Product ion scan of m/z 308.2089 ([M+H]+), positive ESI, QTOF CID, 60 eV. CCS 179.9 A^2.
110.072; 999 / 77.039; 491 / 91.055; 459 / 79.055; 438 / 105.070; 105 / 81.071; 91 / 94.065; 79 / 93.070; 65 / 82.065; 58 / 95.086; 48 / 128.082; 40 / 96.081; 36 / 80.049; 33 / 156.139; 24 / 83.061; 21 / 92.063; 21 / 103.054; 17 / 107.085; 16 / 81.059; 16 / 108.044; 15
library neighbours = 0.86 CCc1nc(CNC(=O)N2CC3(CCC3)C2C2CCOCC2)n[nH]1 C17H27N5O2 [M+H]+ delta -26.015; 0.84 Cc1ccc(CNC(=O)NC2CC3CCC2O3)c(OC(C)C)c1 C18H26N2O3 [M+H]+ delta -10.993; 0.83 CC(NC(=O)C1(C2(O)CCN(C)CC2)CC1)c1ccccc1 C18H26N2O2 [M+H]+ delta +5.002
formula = C15H25N5O2
precursor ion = C15H26N5O2+
groups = methoxy, urea
smiles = CCc1nc(CNC(=O)N2CC(COC)(C3CCC3)C2)n[nH]1
